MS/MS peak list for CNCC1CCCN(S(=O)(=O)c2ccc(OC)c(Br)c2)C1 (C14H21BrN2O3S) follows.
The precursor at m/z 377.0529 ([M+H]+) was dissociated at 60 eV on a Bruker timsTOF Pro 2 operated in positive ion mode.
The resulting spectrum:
strong (>30%): 200.9559 184.9602 169.9367 154.9501 78.0468
medium (5-30%): 248.9207 212.9654 202.9717 156.9661 107.0133 82.0656 77.0399 76.0312
weak (<5%): 98.0987 97.0900 96.0820 84.0796
Collision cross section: 180.1
